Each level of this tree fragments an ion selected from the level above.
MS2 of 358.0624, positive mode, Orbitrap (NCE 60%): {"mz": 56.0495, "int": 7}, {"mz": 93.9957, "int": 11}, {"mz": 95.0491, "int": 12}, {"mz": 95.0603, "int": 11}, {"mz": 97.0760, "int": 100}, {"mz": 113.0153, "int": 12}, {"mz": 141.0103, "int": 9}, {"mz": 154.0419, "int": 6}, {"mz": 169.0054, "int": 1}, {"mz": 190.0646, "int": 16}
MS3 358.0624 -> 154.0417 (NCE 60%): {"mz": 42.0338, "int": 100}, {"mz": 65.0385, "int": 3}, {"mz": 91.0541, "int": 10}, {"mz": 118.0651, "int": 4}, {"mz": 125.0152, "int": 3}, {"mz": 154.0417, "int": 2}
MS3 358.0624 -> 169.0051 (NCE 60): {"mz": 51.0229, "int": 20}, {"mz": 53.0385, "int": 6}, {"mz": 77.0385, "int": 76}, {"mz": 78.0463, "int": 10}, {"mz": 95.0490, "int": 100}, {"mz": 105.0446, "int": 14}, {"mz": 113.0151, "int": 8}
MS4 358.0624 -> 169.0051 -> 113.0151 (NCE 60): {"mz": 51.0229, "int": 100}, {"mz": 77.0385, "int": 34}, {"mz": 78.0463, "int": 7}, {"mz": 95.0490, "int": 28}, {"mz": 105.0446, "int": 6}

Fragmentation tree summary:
C14H17ClN3O4S+ -(C6H8N2O4S)-> C8H9ClN+
C14H17ClN3O4S+ -(C6H11N3O2S)-> C8H6ClO2+ -(C2O2)-> C6H6Cl+
Anyone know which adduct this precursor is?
[M+H]+
Which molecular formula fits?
C14H16ClN3O4S
Structure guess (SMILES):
Cc1cnn(C)c1S(=O)(=O)N(C)C(C(=O)O)c1ccccc1Cl
